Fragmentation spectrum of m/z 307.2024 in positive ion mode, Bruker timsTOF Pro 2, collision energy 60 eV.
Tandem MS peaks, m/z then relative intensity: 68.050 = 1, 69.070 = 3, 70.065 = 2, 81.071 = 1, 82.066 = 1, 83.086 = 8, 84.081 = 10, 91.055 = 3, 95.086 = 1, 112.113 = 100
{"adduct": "[M+H]+", "neutral_mass": "306.1943", "formula": "C17H26N2O3", "smiles": "COc1ccccc1OCCNC(=O)CN1CCCCC1C"}
